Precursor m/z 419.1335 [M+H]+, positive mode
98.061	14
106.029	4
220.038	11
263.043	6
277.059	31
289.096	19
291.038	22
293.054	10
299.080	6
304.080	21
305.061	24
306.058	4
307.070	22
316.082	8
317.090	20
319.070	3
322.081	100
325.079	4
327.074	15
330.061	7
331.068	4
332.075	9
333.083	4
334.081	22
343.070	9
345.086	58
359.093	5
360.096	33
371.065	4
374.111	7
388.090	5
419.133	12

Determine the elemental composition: C20H17F3N4O3
Determine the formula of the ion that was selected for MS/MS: C20H18F3N4O3+
Molecular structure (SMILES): Cc1noc2nc(-c3cccc(C(F)(F)F)c3)cc(C(=O)N3CC(CC(N)=O)C3)c12
Which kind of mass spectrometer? Bruker timsTOF Pro 2
Collision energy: 40 eV
CCS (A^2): 196.5
